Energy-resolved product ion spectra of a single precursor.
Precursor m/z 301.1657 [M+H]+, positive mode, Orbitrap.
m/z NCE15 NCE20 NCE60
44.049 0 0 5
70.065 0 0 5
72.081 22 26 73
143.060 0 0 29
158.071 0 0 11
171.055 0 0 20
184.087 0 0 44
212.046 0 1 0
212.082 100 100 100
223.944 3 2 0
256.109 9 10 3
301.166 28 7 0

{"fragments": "212.082 C12H10N3O+; 184.087 C11H10N3+; 72.081 C4H10N+", "formula": "C16H20N4O2", "smiles": "Cc1nn2c3ccccc3n(C)c2c1C(=O)OCCN(C)C", "name": "2-(dimethylamino)ethyl 2,4-dimethyl-4H-pyrazolo[1,5-a]benzimidazole-3-carboxylate"}
